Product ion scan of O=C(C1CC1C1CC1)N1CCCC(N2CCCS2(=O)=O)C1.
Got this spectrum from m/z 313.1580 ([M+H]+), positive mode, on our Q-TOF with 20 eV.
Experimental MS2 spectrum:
205.101   100 (C8H17N2O2S+); 313.159   65 (C15H25N2O3S+); 81.071   9 (C6H9+); 192.139   9 (C12H18NO+); 84.082   8 (C5H10N+); 109.065   5 (C7H9O+); 231.080   3 (C9H15N2O3S+); 79.055   2 (C6H7+)
